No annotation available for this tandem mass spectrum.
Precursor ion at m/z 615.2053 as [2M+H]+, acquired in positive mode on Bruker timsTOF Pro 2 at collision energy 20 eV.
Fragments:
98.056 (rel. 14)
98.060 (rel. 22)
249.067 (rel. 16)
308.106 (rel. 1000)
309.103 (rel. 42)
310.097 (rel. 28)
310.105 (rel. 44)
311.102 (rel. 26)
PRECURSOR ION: C28H35N6O6S2+
FORMULA: C14H17N3O3S
RDBE: 8
GROUPS: amide; thiophene
SMILES: N(Cc1c(C)noc1C)C(=O)c1ccc(CNC(C)=O)s1
